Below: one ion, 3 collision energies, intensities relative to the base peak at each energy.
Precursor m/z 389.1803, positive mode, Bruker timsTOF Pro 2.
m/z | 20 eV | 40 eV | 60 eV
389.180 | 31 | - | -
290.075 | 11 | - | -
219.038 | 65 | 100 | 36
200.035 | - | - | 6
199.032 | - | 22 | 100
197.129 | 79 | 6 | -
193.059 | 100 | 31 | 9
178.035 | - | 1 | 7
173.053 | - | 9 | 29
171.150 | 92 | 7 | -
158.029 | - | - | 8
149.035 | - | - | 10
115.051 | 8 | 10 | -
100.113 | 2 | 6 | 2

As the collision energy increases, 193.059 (C7H8F3N2O+) gives way to 199.032 (C8H5F2N2O2+) as the dominant ion.
Adduct	[M+H]+
Fragments	290.075 C11H11F3N3O3+, 219.038 C8H6F3N2O2+, 199.032 C8H5F2N2O2+, 197.129 C10H17N2O2+, 193.059 C7H8F3N2O+, 171.150 C9H19N2O+, 115.051 C4H7N2O2+
Formula	C17H23F3N4O3
Smiles	COc1cc(C(F)(F)F)ncc1NC(=O)NCCC(=O)NC1CCCCC1
